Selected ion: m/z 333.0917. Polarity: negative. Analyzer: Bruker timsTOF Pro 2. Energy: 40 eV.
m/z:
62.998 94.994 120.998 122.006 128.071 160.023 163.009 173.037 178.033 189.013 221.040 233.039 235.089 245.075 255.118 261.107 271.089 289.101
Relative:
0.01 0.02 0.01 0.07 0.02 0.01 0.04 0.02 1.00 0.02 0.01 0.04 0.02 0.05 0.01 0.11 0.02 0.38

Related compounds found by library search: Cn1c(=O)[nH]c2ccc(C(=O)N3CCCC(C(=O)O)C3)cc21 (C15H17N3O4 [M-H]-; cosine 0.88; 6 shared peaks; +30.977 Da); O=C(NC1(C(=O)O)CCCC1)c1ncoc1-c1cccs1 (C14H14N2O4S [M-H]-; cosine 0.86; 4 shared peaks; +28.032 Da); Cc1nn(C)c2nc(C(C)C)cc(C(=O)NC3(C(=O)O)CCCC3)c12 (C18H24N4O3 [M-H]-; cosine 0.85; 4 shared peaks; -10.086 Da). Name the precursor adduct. [M-H]-. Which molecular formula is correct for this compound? C16H18N2O4S. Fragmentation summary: 289.101 C15H17N2O2S-; 261.107 C14H17N2OS-; 178.033 C9H8NOS-. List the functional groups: carboxylic acid; amide; lactam; thioether; benzene ring; piperidine. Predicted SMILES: CC1Sc2ccc(C(=O)N3CCCC(C(=O)O)C3)cc2NC1=O.
